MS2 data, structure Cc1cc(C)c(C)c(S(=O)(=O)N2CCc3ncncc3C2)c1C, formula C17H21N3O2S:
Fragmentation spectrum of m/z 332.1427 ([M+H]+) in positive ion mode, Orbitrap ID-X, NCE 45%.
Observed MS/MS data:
strong (>30%): 107.060 108.068 134.071
medium (5-30%): 80.049 135.079
weak (<5%): 97.039 120.055 125.005 133.101 196.087 236.071 332.142
